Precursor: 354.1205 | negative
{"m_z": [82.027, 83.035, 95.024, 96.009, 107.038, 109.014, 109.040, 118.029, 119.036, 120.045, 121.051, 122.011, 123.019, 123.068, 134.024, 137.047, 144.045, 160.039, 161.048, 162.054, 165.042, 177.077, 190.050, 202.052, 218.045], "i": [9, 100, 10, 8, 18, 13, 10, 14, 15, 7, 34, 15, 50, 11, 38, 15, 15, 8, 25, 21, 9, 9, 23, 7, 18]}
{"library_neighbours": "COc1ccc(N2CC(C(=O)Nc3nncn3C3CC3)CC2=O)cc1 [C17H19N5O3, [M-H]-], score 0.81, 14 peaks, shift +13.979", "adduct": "[M-H]-", "candidate_formulas": "C17H17N5O4 (-0.8 ppm), C11H18N9O3P (+2.1 ppm), C17H17F4N3O (-8.4 ppm), C13H23ClFN3O5 (-9.2 ppm), C14H20F3NO6 (+9.9 ppm); 70 CHNOPSFCl formulas within 10 ppm", "formula": "C17H17N5O4", "precursor_ion": "C17H16N5O4-", "fragments": "190.050 C10H8NO3-; 161.048 C7H5N4O-; 134.024 C7H4NO2-; 123.019 C5H3N2O2-; 83.035 C2H3N4-", "rdbe": "12", "smiles": "N(C(=O)C1CC(=O)N(c2ccc3c(c2)OCO3)C1)c1nncn1C1CC1", "instrument": "Bruker timsTOF Pro 2", "collision_energy": "60 eV", "ccs": "199.5"}
